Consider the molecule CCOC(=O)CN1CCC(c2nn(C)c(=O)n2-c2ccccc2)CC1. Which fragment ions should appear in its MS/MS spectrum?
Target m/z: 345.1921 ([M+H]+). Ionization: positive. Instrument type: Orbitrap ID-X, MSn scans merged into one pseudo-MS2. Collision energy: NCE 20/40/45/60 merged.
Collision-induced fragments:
{"moz": [96.0807,115.0542,142.0651,160.0756,188.0818,213.0896,228.1130,271.1551],
 "y": [25,12,10,10,24,47,100,24],
 "annotation": ["C6H10N+","","","","C10H10N3O+","C12H11N3O+","C13H14N3O+","C15H19N4O+"]}
